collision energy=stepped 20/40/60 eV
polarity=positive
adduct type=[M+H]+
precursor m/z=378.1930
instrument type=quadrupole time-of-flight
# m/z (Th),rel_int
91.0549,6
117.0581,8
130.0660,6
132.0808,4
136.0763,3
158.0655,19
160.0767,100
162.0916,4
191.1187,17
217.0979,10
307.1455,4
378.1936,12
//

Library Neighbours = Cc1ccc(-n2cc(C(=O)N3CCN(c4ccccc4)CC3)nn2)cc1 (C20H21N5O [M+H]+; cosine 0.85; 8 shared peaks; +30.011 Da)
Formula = C21H23N5O2
Fragments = 217.0979 C12H13N2O2+; 191.1187 C11H15N2O+; 160.0767 C10H10NO+
Smiles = COc1cccc(N2CCN(C(=O)c3cn(-c4ccc(C)cc4)nn3)CC2)c1
